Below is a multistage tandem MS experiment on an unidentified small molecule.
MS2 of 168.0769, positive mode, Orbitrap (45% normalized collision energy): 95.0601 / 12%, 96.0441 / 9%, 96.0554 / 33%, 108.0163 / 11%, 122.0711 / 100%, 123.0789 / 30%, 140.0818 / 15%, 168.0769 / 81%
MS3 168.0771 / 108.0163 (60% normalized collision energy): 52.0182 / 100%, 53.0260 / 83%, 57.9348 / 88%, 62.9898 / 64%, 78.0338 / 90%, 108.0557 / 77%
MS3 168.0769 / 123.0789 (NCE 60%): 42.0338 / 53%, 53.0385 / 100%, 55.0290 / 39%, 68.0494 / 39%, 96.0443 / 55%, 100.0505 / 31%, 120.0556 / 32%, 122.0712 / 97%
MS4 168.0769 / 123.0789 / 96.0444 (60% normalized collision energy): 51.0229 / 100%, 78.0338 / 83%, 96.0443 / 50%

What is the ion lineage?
C7H10N3O2+, minus CHO2 gives C6H9N3+
Q: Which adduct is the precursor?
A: [M+H]+
Q: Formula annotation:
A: C7H9N3O2
Q: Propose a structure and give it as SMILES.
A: O=C(O)C1CCCc2ncnn21
